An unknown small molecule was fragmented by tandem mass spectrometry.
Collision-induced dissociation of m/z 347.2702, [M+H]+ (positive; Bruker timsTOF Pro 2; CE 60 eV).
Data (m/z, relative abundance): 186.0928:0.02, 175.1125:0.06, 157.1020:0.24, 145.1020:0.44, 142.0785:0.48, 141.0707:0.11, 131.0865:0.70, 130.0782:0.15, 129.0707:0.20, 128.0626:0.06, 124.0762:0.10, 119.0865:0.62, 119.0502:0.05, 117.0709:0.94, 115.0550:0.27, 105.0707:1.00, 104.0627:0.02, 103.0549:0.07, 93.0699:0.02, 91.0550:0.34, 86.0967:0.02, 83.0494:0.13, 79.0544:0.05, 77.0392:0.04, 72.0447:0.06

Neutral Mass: 346.2620
Formula: C21H34N2O2
Smiles: Cc1ccccc1C1(C(=O)NCCN(C(C)C)C(C)C)CCOCC1
